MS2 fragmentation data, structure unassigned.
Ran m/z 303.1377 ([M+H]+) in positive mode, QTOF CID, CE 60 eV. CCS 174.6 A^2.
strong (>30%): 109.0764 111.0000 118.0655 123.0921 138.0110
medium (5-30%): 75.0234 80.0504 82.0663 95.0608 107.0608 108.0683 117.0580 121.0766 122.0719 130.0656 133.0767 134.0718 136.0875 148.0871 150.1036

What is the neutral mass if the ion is [M+H]+? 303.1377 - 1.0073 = 302.1304 Da.
Entry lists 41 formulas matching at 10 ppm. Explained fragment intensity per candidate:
C11H16F2N6O2 +0.5 ppm, 100%
C16H19ClN4 +2.0 ppm, 100%
C14H15FN6O +4.3 ppm, 100%
Fragment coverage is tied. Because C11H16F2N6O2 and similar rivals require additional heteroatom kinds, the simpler C16H19ClN4 is chosen (+2.0 ppm; RDBE 9).
Fragment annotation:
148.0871 C8H10N3+, loss of C8H10ClN
138.0110 C7H5ClN+, loss of C9H15N3
134.0718 C7H8N3+, loss of C9H12ClN
118.0655 C8H8N+, loss of C8H12ClN3
111.0000 C6H4Cl+, loss of C10H16N4
109.0764 C6H9N2+, loss of C10H11ClN2
108.0683 C6H8N2+, loss of C10H12ClN2
107.0608 C6H7N2+, loss of C10H13ClN2
95.0608 C5H7N2+, loss of C11H13ClN2
Likely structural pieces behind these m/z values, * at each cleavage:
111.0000 *c1cccc(Cl)c1
109.0764 *c1nc(C)cnc1C
108.0683 *c1nc(C)cnc1C
107.0608 *c1nc(C)cnc1C
The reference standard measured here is 3-[4-(3-chlorophenyl)piperazin-1-yl]-2,5-dimethylpyrazine, C16H19ClN4, Cc1cnc(C)c(N2CCN(c3cccc(Cl)c3)CC2)n1.
